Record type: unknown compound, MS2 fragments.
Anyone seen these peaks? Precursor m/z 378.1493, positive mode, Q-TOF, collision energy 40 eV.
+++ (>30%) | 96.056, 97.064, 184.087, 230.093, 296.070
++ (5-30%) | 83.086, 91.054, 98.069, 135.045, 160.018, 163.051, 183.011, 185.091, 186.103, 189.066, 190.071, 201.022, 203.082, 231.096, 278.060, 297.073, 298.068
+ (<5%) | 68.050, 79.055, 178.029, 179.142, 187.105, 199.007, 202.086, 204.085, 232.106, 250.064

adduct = [M+H]+
neutral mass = 377.1409
precursor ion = C18H24N3O4S+
fragments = 296.070 C12H14N3O4S+, 201.022 C8H9O4S+, 96.056 C4H6N3+
diagnostic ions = 91.054 = benzyl/tropylium
formula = C18H23N3O4S
rdbe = 9
groups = carboxylic acid, aniline nitrogen, sulfonamide, benzene ring, pyrazole
name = 2-{4-[(1-cyclohexyl-5-methyl-1H-pyrazol-3-yl)sulfamoyl]phenyl}acetic acid
smiles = Cc1cc(NS(=O)(=O)c2ccc(CC(=O)O)cc2)nn1C1CCCCC1
